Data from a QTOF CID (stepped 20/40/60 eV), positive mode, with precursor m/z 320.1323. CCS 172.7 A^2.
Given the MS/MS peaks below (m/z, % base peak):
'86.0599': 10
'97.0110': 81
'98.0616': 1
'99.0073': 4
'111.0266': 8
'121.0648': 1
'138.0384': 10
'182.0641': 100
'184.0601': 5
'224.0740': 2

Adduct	[M+H]+
Formula	C17H21NO3S
Smiles	CCc1ccc(C2COCCN2C(=O)CCc2ccsc2)o1
